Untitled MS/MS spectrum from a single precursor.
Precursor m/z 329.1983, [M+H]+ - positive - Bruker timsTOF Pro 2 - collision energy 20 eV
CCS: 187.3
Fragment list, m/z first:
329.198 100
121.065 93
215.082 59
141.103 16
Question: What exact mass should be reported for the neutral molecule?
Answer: 328.1899
Question: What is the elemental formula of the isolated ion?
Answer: C18H25N4O2+
Question: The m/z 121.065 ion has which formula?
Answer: C8H9O+
Question: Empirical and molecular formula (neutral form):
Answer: C18H24N4O2
Question: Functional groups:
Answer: amide, methoxy, secondary amine, benzene ring, pyrrolidine, pyrazole
Question: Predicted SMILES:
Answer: CNCC1CCN(C(=O)c2cnn(Cc3ccc(OC)cc3)c2)C1
